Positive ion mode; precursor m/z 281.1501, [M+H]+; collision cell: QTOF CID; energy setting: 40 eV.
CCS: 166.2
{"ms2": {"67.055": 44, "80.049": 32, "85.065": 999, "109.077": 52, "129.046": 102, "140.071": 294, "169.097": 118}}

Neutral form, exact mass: 280.1423
What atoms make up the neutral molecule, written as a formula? C14H20N2O4
What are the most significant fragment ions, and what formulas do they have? 169.097 C8H13N2O2+, 140.071 C7H10NO2+, 129.046 C8H5N2+, 109.077 C6H9N2+, 85.065 C5H9O+
Substructure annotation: amide; methoxy
Best-matching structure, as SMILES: COCc1cc(C2CN(C(=O)C3OCCC3C)C2)no1
Name: rac-5-(methoxymethyl)-3-{1-[(2R,3S)-3-methyloxolane-2-carbonyl]azetidin-3-yl}-1,2-oxazole
